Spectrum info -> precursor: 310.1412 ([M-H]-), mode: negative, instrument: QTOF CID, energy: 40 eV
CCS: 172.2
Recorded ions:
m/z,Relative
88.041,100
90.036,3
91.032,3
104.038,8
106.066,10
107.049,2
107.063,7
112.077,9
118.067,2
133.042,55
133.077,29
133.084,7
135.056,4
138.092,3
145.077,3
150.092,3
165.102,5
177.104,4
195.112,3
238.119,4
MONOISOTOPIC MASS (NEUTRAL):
311.1481
Precursor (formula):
C14H20N3O5-
Q: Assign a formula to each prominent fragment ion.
133.077 C8H9N2-, 133.042 C7H5N2O-, 88.041 C3H6NO2-
Peak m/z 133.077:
C8H9N2-
Fragment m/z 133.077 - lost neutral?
C6H11NO5
Composition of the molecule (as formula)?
C14H21N3O5
What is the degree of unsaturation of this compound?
6
Substructures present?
carboxylic acid, amide, methoxy, pyrazole
Give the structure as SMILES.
COCCn1cc(C2OCCC2C(=O)NC(C)C(=O)O)cn1
